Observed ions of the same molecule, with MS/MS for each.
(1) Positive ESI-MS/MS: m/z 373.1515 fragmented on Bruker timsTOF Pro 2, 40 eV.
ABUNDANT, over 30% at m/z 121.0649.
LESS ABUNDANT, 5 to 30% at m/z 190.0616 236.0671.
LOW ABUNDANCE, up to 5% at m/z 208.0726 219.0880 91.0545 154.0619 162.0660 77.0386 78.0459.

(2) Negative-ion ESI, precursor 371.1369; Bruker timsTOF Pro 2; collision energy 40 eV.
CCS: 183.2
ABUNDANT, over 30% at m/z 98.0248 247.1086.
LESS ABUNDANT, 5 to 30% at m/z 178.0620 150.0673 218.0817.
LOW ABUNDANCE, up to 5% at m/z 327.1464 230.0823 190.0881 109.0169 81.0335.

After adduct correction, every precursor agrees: 372.1442 from 373.1515 as [M+H]+; 372.1442 from 371.1369 as [M-H]-.
1. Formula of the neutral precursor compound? C18H20N4O5
2. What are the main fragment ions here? from the [M+H]+ precursor, 236.0671 C10H10N3O4+, 208.0726 C9H10N3O3+, 190.0616 C9H8N3O2+, 121.0649 C8H9O+
3. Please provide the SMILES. COc1ccc(CN2CC(C(=O)Nc3ccn(CC(=O)O)n3)CC2=O)cc1
4. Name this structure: 2-(3-{1-[(4-methoxyphenyl)methyl]-5-oxopyrrolidine-3-amido}-1H-pyrazol-1-yl)acetic acid
